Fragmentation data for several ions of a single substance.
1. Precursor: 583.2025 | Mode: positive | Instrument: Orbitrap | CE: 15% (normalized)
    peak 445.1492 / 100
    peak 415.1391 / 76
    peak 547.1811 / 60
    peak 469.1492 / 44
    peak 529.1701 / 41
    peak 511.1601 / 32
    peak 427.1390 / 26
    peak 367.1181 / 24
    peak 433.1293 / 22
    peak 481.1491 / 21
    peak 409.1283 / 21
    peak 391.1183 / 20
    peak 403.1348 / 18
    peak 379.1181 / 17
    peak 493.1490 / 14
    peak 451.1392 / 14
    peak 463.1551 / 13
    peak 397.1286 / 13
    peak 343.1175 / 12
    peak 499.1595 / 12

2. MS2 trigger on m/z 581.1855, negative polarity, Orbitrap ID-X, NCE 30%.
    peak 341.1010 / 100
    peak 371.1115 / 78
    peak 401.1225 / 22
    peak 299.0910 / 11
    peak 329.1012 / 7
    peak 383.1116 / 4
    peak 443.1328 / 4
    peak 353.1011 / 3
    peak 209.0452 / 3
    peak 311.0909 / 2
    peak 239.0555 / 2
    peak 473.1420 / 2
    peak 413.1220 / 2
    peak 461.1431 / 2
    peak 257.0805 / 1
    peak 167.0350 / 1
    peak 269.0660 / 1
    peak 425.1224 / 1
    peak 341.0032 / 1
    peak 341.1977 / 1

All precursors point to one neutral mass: 582.1952 from 583.2025 as [M+H]+, 582.1928 from 581.1855 as [M-H]-.
FORMULA: C27H34O14
FRAGMENTS: from the [M-H]- precursor, 401.1225 C21H21O8-, 371.1115 C20H19O7-, 341.1010 C19H17O6-, 329.1012 C18H17O6-, 299.0910 C17H15O5-
CLASS: Chalcones and dihydrochalcones
SMILES: O=C(CCc1ccccc1)c1c(O)c(C2OC(CO)C(O)C(O)C2O)c(O)c(C2OC(CO)C(O)C(O)C2O)c1O
